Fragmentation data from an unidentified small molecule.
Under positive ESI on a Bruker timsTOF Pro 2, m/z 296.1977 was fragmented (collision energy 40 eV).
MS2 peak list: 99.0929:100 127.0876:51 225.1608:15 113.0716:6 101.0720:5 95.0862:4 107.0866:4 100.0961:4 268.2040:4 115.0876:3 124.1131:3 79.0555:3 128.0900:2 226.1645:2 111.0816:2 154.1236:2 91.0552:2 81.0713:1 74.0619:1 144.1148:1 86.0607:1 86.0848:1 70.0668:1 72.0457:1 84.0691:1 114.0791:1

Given [M+H]+, one obtains M = 296.1977 - 1.0073 = 295.1904 Da.
How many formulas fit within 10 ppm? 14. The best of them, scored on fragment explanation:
C8H25N9OS +0.5 ppm, 83%
C15H25N3O3 +2.8 ppm, 95%
C9H26N7O2P +6.3 ppm, 91%
C8H22FN9O2 +8.0 ppm, 91%
Chosen: C15H25N3O3. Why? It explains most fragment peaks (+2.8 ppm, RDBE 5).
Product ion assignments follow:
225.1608 C12H21N2O2+, loss of C3H5NO
127.0876 C6H11N2O+, loss of C9H15NO2
113.0716 C5H9N2O+, loss of C10H17NO2
107.0866 C8H11+, loss of C7H15N3O3
101.0720 C4H9N2O+, loss of C11H17NO2
99.0929 C5H11N2+, loss of C10H15NO3
95.0862 C7H11+, loss of C8H15N3O3
Explained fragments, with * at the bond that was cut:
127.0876 *CN1CCN(C)C(=O)C1
113.0716 *N1CCN(C)C(=O)C1
101.0720 *N1CCN(*)C(=O)C1
It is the C15H25N3O3 compound drawn as CN1CCN(CC(=O)NCC23CCCC2OCC3)CC1=O.
